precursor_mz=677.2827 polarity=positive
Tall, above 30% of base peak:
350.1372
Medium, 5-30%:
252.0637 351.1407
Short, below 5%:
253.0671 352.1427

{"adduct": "[2M+Na]+", "formula": "C19H21NO4", "groups": "ester; benzene ring", "smiles": "CC(OC(=O)c1nc(-c2ccccc2)oc1C1CC1)C1CCOC1", "instrument": "Bruker timsTOF Pro 2", "collision_energy": "40 eV", "ccs": "251.3"}
